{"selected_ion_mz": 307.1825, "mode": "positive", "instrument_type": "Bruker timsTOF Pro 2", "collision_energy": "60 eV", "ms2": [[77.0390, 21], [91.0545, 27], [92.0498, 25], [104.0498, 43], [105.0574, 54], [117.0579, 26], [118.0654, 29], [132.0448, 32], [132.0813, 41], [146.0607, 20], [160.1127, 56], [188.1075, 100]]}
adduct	[M+H]+
formula	C17H23FN2O2
groups	amide; alcohol; aniline nitrogen; benzene ring; piperidine; pyrrolidine
name	[(2S,4S)-4-fluoro-1-[4-(piperidin-1-yl)benzoyl]pyrrolidin-2-yl]methanol
smiles	O=C(c1ccc(N2CCCCC2)cc1)N1CC(F)CC1CO
